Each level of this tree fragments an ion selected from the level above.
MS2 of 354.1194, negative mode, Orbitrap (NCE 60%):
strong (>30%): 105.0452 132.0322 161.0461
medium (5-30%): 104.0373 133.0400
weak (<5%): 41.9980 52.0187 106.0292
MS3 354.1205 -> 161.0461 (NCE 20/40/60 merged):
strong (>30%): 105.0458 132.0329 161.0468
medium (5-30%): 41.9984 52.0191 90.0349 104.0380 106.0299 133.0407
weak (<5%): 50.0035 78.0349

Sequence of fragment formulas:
C17H16N5O4- -(C10H11NO3)-> C7H5N4O-
adduct	[M+HCOO]-
formula	C16H15N5O2
smiles	O=C(NCCc1ccccc1)Nc1ccc2[nH]nnc(=O)c2c1
